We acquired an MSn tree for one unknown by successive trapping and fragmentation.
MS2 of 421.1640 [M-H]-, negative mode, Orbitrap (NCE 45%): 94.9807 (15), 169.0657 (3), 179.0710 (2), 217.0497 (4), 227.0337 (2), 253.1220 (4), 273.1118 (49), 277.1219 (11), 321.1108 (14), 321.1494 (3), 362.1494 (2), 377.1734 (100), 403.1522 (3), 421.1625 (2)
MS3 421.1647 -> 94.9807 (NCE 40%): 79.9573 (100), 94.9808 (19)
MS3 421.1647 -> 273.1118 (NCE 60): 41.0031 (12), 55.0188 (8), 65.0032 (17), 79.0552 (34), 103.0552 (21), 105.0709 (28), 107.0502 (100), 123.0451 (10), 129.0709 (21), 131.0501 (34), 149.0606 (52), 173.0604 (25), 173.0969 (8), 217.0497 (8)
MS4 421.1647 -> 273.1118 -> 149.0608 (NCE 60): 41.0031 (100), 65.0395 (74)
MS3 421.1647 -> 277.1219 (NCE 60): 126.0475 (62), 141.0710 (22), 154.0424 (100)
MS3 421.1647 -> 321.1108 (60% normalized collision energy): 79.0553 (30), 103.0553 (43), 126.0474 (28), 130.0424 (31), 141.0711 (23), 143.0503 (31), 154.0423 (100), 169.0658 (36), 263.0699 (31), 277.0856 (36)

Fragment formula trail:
C25H25O6- -(C9H8O2)-> C16H17O4- -(C7H8O2)-> C9H9O2-
C25H25O6- -(C6H8O4)-> C19H17O2-
C25H25O6- -(C5H8O2)-> C20H17O4-
Q: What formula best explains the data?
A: C25H26O6
Q: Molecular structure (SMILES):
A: CC1Oc2c(c(O)c3c(c2C(CC(=O)O)c2ccccc2)OC(C)(C)C=C3)C(=O)C1C
Q: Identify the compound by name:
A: 3-[(7S,8S)-5-hydroxy-2,2,7,8-tetramethyl-6-oxo-7,8-dihydropyrano[3,2-g]chromen-10-yl]-3-phenylpropanoic acid
